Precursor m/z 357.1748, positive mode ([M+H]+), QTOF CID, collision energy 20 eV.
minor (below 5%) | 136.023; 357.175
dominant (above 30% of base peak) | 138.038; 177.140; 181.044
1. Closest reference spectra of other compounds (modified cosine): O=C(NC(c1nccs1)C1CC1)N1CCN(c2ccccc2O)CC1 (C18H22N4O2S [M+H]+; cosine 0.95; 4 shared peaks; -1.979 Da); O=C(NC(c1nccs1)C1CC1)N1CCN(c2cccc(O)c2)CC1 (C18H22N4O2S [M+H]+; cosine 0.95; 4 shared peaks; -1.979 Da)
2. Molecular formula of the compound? C19H24N4OS
3. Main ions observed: 181.044 C8H9N2OS+, 177.140 C11H17N2+, 138.038 C7H8NS+
4. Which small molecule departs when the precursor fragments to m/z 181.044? C11H16N2
5. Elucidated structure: N1(c2cccc(C)c2)CCN(C(=O)NC(c2nccs2)C2CC2)CC1
